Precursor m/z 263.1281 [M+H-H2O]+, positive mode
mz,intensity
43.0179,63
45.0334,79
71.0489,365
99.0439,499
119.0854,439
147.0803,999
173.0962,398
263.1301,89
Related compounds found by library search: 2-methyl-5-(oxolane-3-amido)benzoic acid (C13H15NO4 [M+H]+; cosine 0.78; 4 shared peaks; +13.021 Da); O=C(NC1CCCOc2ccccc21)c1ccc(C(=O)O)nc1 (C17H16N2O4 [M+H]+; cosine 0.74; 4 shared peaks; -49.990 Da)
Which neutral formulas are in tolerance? C15H20O5 (+1.1 ppm), C9H13FN10 (+1.9 ppm), C16H24S2 (-2.0 ppm); 12 CHNOPSFCl formulas within 5 ppm
Predicted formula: C15H20O5
Candidate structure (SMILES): C=C(CO)C12OC1C1(C)C(=CC2=O)C(O)C(O)CC1C
Instrument: Orbitrap ID-X
Which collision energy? NCE 20%
